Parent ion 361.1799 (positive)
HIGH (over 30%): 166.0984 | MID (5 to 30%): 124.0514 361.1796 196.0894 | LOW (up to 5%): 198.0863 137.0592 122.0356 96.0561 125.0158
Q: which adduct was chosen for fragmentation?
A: [M+H]+
Q: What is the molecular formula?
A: C19H25ClN4O
Q: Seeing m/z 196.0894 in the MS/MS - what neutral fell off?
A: C8H11N3O
Q: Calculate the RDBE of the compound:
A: 9
Q: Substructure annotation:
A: urea, benzene ring, piperidine, pyrazole, aryl chloride
Q: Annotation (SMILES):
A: C(CC)c1cc(NC(=O)N2CCC(c3ccc(Cl)cc3)CC2)n(C)n1
Q: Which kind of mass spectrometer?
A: Bruker timsTOF Pro 2
Q: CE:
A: stepped 20/40/60 eV
Q: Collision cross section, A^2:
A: 200.8
